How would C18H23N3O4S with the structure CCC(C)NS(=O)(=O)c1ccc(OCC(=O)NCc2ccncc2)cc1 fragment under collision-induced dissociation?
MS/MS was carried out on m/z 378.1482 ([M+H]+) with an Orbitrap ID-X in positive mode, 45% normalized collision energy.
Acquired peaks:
abundant at m/z 149.0708; 184.0756; 305.0590.
less abundant at m/z 107.0602; 108.0443; 120.0443; 121.0759; 146.0599; 156.0807; 168.0808; 172.0757; 196.0757; 213.1023; 241.0972; 322.0855.
low abundance at m/z 93.0572.
